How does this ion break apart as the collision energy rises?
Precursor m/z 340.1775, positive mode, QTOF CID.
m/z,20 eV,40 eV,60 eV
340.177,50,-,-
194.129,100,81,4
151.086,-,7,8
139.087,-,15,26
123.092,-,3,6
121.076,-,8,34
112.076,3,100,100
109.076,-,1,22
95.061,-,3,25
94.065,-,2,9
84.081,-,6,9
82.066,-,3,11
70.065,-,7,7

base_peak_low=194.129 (C10H16N3O+); base_peak_high=112.076 (C6H10NO+)
What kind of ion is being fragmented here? [M+H]+. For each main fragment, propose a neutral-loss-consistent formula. 194.129 C10H16N3O+, 139.087 C7H11N2O+, 121.076 C7H9N2+, 112.076 C6H10NO+, 109.076 C6H9N2+, 95.061 C5H7N2+, 82.066 C5H8N+. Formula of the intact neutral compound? C18H21N5O2. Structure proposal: Cc1cnn(CC2CN(Cc3nnc(-c4ccccc4)o3)CCO2)c1.
